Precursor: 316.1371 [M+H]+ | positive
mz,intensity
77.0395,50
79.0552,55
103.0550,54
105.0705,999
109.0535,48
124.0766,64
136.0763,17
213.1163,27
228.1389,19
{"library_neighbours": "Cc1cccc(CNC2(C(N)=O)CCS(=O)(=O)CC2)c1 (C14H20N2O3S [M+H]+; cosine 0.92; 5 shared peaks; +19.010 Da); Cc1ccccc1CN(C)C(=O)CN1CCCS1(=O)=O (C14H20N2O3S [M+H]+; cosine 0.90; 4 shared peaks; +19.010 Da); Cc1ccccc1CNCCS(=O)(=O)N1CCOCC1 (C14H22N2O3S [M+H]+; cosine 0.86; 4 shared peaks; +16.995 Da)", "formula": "C18H21NO2S", "precursor_ion": "C18H22NO2S+", "fragments": "124.0766 C7H10NO+; 109.0535 C6H7NO+; 105.0705 C8H9+; 103.0550 C8H7+; 79.0552 C6H7+; 77.0395 C6H5+", "smiles": "COc1ccccc1NC(=O)C(C)SCc1ccccc1C", "instrument": "Bruker timsTOF Pro 2", "collision_energy": "40 eV", "ccs": "166.7"}
